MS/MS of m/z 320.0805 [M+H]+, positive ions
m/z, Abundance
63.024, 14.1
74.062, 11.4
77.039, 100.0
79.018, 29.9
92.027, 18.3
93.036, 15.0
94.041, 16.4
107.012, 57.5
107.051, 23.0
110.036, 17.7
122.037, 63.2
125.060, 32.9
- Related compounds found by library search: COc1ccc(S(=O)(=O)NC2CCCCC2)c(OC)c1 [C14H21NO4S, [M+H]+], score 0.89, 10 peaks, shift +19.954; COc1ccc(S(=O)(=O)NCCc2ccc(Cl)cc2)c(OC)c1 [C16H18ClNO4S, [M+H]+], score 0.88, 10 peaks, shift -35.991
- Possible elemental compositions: C12H17NO7S (+2.0 ppm), C13H13N5O3S (-2.2 ppm), C13H10FN5O4 (+4.8 ppm), C10H16F3NO5S (+9.7 ppm); 70 CHNOPSFCl formulas within 10 ppm
- Which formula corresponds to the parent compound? C12H17NO7S
- Elemental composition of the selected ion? C12H18NO7S+
- Which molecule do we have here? 2-(2,4-dimethoxybenzenesulfonamido)-3-methoxypropanoic acid
- Give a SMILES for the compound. COCC(NS(=O)(=O)c1ccc(OC)cc1OC)C(=O)O
- Which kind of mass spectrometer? Bruker timsTOF Pro 2
- CE: 60 eV
- CCS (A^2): 233.6
